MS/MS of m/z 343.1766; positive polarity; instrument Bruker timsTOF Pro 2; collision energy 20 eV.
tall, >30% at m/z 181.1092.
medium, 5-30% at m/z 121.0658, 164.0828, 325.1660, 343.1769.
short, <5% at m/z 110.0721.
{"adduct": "[M+H]+", "candidate_formulas": "C18H22N4O3 (+0.4 ppm), C11H22N10OS (-1.6 ppm), C12H28Cl2N6O (-2.5 ppm), C17H26O7 (+4.3 ppm), C11H27N4O6P (+7.3 ppm); 48 CHNOPSFCl formulas within 10 ppm", "formula": "C18H22N4O3", "fragments": "325.1660 C18H21N4O2+, 181.1092 C8H13N4O+, 164.0828 C8H10N3O+, 121.0658 C8H9O+, 110.0721 C5H8N3+", "rdbe": "10", "smiles": "COc1ccc(CCC(=O)NC2CCN(c3cnn(C)c3)C2=O)cc1"}
